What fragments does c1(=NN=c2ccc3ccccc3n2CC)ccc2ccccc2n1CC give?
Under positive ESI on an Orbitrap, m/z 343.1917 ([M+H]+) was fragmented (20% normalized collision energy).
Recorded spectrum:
DOMINANT (> 30 %): [343.1904]
INTERMEDIATE (5–30 %): [314.1521]
MINOR (≤ 5 %): [199.1226]
